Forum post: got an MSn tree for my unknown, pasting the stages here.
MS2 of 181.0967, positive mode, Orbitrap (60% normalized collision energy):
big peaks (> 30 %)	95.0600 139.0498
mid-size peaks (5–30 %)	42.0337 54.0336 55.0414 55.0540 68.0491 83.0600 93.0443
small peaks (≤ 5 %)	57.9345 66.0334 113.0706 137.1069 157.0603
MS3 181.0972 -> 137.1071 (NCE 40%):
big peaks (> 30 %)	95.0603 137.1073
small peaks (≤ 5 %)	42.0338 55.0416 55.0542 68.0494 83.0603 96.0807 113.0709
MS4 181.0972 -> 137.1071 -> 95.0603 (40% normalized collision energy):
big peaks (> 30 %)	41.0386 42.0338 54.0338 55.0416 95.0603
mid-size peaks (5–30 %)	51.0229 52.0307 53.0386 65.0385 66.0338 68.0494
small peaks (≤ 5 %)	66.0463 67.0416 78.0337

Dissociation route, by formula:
C9H13N2O2+ -(CO2)-> C8H13N2+ -(C3H6)-> C5H7N2+
What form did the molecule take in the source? [M+H]+
Best-fit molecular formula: C9H12N2O2
Output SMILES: Cn1nc2c(c1C(=O)O)CCCC2
